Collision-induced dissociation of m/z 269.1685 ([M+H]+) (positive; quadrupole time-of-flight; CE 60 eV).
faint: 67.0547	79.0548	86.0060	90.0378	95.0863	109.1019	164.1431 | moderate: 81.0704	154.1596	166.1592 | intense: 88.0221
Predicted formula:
C14H24N2OS
Translate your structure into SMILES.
O=C(C1CSCN1)N1CCC2(CCCCC2)CC1
Name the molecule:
3-(1,3-thiazolidine-4-carbonyl)-3-azaspiro[5.5]undecane
